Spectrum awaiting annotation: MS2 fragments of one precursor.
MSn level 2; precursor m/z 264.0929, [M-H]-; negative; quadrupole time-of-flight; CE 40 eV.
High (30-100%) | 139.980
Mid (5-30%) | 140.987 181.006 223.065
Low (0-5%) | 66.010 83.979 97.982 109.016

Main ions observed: 223.065 C9H11N4OS-, 181.006 C5H3N5OS-. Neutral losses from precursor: C2H3N (acetonitrile) to 223.065. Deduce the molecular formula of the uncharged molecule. C11H15N5OS. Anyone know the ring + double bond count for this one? 7. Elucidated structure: Cc1nn2c(SCC3CCCC3)nnc2nc1O.
